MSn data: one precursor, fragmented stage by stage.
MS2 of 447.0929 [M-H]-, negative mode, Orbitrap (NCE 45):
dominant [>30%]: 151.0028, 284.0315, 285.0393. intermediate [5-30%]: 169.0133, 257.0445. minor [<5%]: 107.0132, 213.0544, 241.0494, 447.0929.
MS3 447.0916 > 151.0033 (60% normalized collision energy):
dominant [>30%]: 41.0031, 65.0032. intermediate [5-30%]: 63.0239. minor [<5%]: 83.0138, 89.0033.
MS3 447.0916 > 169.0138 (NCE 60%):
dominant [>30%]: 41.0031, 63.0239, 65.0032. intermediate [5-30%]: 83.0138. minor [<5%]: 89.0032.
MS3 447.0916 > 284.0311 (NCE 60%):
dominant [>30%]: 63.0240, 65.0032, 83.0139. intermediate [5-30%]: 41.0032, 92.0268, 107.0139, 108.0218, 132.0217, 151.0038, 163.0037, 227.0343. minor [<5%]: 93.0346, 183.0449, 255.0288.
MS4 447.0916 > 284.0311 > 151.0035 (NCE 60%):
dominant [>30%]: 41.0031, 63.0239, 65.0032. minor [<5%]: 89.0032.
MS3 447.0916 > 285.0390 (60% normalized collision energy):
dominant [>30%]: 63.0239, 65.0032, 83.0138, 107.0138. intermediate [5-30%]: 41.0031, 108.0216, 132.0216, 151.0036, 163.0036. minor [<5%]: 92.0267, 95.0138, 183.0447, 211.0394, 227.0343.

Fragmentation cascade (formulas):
C21H19O11- -(C6H11O5)-> C15H8O6-
C21H19O11- -(C6H10O5)-> C15H9O6-
Which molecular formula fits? C21H20O11
What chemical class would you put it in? Flavonoids / Flavonoid glycosides
Canonical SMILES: O=c1c(O)c(-c2ccc(O)cc2)oc2cc(OC3OC(CO)C(O)C(O)C3O)cc(O)c12
